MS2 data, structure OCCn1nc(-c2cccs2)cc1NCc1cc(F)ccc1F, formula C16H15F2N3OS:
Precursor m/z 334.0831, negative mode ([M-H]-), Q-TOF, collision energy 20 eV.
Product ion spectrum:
316.0731;100(C16H12F2N3S-) 334.0830;91(C16H14F2N3OS-) 192.0602;87(C9H10N3S-) 113.0210;56(C6H3F2-) 202.0447;35(C10H8N3S-) 190.0443;28(C9H8N3S-) 220.0550;21(C10H10N3OS-) 304.0723;15(C15H12F2N3S-) 296.0658;10(C16H11FN3S-) 314.0768;7(C16H13FN3OS-) 177.0370;6 93.0150;6(C6H2F-)
